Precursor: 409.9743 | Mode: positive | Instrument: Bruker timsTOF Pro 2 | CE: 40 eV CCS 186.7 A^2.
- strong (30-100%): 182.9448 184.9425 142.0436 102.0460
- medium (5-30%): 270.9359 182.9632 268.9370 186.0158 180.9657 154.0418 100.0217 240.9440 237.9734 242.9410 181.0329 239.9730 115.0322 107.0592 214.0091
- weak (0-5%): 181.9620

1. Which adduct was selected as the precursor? [M+H]+
2. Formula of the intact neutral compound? C14H12BrN5OS2
3. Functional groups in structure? aniline nitrogen, thioether, benzene ring, aryl bromide
4. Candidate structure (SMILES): n1nc(NC2CC2)sc1SCc1nnc(-c2ccccc2Br)o1
5. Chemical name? 5-({[5-(2-bromophenyl)-1,3,4-oxadiazol-2-yl]methyl}sulfanyl)-N-cyclopropyl-1,3,4-thiadiazol-2-amine
